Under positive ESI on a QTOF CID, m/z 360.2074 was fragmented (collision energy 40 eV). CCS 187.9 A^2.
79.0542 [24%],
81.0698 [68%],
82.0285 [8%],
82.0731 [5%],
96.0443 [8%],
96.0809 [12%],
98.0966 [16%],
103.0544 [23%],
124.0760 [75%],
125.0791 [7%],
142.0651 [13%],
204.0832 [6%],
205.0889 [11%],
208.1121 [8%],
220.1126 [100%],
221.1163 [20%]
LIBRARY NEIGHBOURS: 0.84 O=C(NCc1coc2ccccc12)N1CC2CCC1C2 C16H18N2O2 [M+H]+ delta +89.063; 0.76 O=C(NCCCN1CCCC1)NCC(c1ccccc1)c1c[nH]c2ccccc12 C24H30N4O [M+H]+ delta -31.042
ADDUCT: [M+H]+
CANDIDATE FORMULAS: C23H25N3O (+1.0 ppm), C15H26F5N3O (+1.4 ppm), C13H26FN9S (-4.1 ppm), C17H27F2N3O3 (-5.4 ppm), C12H25N9O4 (-7.9 ppm); 40 CHNOPSFCl formulas within 10 ppm
FORMULA: C23H25N3O
FRAGMENTS: 220.1126 C16H14N+, 142.0651 C10H8N+, 124.0760 C7H10NO+, 103.0544 C8H7+, 98.0966 C6H12N+, 96.0809 C6H10N+, 81.0698 C6H9+, 79.0542 C6H7+
SMILES: O=C(NCC(c1ccccc1)c1c[nH]c2ccccc12)N1CCC2(CC2)C1
NAME: N-[2-(1H-indol-3-yl)-2-phenylethyl]-5-azaspiro[2.4]heptane-5-carboxamide
